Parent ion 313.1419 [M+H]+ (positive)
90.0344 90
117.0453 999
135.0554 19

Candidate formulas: C12H17FN6O3 (0.0 ppm), C15H16N6O2 (+3.7 ppm), C10H22FN4O4P (-5.3 ppm); 39 CHNOPSFCl formulas within 10 ppm. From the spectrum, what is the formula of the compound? C15H16N6O2. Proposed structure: COC1CC(c2ncn[nH]2)N(C(=O)c2ccc3cc[nH]c3n2)C1. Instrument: Bruker timsTOF Pro 2. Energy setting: 60 eV. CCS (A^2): 171.7.
